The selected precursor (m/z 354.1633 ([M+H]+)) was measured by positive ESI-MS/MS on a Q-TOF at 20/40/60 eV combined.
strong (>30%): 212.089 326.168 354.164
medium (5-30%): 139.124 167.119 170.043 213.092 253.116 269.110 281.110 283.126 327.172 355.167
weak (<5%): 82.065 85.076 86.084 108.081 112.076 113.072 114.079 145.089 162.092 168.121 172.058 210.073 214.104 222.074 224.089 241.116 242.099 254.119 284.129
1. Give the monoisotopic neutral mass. 353.1551
2. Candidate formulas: C12H24F5N3OS (0.0 ppm), C17H21F2N3O3 (+2.6 ppm), C18H28NO2PS (-5.1 ppm); 52 CHNOPSFCl formulas within 10 ppm
3. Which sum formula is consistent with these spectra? C17H21F2N3O3
4. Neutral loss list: CO (carbon monoxide) to 326.168
5. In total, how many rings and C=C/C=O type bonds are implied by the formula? 8
6. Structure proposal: CN1CCN(C2CCCN(c3ccc(OC(F)F)cc3)C2=O)CC1=O
7. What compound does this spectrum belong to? 4-{1-[4-(difluoromethoxy)phenyl]-2-oxopiperidin-3-yl}-1-methylpiperazin-2-one
